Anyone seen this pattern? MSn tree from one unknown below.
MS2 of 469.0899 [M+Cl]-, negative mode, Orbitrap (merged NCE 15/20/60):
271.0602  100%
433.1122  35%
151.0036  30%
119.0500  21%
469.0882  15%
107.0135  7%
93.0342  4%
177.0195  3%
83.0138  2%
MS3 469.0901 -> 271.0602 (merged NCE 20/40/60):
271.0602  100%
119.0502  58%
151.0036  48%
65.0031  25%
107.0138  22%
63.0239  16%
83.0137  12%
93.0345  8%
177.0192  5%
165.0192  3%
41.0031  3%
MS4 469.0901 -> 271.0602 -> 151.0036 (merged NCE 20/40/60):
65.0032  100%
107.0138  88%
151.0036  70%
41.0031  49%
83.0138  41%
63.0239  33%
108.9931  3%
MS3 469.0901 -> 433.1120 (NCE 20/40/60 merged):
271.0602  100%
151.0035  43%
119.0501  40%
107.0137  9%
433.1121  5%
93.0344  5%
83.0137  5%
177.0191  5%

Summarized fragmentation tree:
C21H22ClO10- -(C6H11ClO5)-> C15H11O5- -(C8H8O)-> C7H3O4-
C21H22ClO10- -(ClH)-> C21H21O10-
Formula	C21H22O10
Np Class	Shikimates and Phenylpropanoids > Flavonoids > Flavanones
Smiles	O=C1CC(c2ccc(O)cc2)Oc2cc(OC3OC(CO)C(O)C(O)C3O)cc(O)c21
Name	Prunin
